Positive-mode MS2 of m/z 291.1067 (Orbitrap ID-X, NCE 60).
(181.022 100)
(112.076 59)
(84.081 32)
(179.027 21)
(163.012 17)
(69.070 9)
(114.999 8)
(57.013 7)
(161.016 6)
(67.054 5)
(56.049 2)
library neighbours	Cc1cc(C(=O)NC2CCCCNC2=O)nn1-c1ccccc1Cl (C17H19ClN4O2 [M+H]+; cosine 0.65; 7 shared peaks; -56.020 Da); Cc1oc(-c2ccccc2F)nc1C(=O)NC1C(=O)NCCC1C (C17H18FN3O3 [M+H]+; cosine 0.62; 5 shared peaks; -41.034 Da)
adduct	[M+H]+
candidate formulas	C11H13F3N4O2 (+1.3 ppm), C13H19FO4S (+2.1 ppm), C15H21Cl2F (-3.5 ppm), C8H15ClN8O2 (-4.2 ppm); 17 CHNOPSFCl formulas within 5 ppm
formula	C11H13F3N4O2
fragments	163.012 C5H2F3N2O+, 112.076 C6H10NO+, 84.081 C5H10N+, 69.070 C5H9+, 67.054 C5H7+
smiles	NC(=O)C1CCCN(C(=O)c2cc(C(F)(F)F)[nH]n2)C1
